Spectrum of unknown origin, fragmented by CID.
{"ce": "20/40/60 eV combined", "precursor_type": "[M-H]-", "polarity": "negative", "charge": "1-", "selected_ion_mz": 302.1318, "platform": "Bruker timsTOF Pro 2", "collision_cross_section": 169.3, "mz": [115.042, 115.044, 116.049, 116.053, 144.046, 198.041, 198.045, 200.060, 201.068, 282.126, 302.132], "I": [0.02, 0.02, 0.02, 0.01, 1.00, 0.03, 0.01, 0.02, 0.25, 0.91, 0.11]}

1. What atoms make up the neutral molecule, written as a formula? C16H18FN3O2
2. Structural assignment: N(C)CC1CC(F)CN1C(=O)c1cc2ccccc2c(=O)[nH]1
